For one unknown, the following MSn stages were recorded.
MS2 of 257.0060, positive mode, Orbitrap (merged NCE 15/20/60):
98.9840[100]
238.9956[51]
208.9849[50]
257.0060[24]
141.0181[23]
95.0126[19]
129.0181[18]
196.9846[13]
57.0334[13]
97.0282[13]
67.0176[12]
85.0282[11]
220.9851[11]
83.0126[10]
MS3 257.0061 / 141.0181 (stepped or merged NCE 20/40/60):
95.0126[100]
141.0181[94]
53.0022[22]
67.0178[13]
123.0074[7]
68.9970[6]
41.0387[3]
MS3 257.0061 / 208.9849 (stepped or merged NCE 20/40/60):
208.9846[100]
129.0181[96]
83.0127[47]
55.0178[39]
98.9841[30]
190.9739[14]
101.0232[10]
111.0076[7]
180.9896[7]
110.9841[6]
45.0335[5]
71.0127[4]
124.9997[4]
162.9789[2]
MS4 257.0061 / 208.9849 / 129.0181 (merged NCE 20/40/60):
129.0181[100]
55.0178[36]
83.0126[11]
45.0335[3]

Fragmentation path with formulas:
C6H10O9P+, minus H5O5P gives C6H5O4+
C6H10O9P+, minus CH4O2 gives C5H6O7P+, minus HO3P gives C5H5O4+
- Ion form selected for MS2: [M+H]+
- Composition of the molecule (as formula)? C6H9O9P
- Structure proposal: O=C1OC(C(O)CO)C(O)=C1OP(=O)(O)O
- State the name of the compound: L-Ascorbic acid 2-phosphate
